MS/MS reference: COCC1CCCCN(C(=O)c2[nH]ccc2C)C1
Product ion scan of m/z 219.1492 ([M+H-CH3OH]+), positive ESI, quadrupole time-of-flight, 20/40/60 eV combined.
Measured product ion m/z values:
m (5-30%): [80.0496 / 112.1131]
s (>30%): [108.0445 / 219.1502]
